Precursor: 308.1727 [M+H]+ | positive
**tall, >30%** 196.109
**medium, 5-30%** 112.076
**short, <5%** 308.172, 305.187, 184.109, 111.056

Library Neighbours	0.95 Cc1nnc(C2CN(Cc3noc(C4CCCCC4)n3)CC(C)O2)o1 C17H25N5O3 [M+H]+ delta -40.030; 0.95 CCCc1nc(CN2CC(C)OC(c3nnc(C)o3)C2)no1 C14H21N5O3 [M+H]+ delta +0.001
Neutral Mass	307.1644
Candidate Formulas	C11H22FN5O4 (-0.5 ppm), C14H21N5O3 (+3.2 ppm), C14H21F4N3 (-5.7 ppm), C9H21F4N5O2 (+7.4 ppm), C11H22F5N3O (-9.4 ppm); 16 CHNOPSFCl formulas within 10 ppm
Formula	C14H21N5O3
Fragments	196.109 C9H14N3O2+, 112.076 C6H10NO+, 111.056 C5H7N2O+
Smiles	Cc1nnc(C2CN(Cc3noc(C(C)C)n3)CC(C)O2)o1
Name	(2R,6R)-2-methyl-6-(5-methyl-1,3,4-oxadiazol-2-yl)-4-{[5-(propan-2-yl)-1,2,4-oxadiazol-3-yl]methyl}morpholine
Instrument	Bruker timsTOF Pro 2
Collision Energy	20 eV
Ccs	170.3
